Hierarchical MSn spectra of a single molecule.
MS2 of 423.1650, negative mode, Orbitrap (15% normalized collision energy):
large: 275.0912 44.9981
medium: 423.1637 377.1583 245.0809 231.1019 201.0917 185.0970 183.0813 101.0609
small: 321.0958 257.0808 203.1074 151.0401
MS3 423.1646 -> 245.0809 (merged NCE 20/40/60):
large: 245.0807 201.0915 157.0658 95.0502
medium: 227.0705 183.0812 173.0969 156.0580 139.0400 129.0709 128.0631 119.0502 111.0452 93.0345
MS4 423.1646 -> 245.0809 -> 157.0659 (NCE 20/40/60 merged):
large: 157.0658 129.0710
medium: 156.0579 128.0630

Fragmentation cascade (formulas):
C21H27O9- -(C7H14O5)-> C14H13O4-
Determine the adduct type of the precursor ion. [M+HCOO]-
Which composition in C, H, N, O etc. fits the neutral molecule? C20H26O7
Structural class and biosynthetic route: Terpenoids; Sesquiterpenoids; Germacrane sesquiterpenoids
Inferred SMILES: C=C1C(=O)OC2C=C(CO)CCC=C(C=O)C(O)C(OC(=O)C(C)CC)C12
It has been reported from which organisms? Lecocarpus pinnatifidus, Acanthospermum hispidum
